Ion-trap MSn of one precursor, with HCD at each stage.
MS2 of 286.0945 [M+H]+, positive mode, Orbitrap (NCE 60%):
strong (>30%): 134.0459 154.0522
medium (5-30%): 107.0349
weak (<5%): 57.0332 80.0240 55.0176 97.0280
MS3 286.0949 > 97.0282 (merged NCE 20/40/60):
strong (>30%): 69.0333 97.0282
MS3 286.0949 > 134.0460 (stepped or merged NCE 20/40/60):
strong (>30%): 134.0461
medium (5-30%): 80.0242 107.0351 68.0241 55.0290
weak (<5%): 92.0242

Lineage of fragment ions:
C10H13FN5O4+ -(C5H8FN5O2)-> C5H5O2+
C10H13FN5O4+ -(C5H9FO4)-> C5H4N5+
Molecular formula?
C10H12FN5O4
Chemotaxonomic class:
Purine nucleosides
Predicted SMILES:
Nc1nc(F)nc2c1ncn2C1OC(CO)C(O)C1O
Any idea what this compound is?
Fludarabine
